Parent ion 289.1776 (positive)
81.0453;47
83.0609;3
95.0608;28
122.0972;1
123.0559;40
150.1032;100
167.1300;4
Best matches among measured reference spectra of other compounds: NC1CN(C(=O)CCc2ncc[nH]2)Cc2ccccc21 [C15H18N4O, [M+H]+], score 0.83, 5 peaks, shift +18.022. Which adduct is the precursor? [M+H]+. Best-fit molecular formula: C14H20N6O. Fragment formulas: 167.1300 C8H15N4+; 150.1032 C8H12N3+; 123.0559 C6H7N2O+; 95.0608 C5H7N2+; 81.0453 C4H5N2+. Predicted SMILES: CCc1nc2n(n1)CCCC2NC(=O)CCc1c[nH]cn1. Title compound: N-{2-ethyl-5H,6H,7H,8H-[1,2,4]triazolo[1,5-a]pyridin-8-yl}-3-(1H-imidazol-4-yl)propanamide. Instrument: Bruker timsTOF Pro 2. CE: 40 eV. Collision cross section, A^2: 164.2.
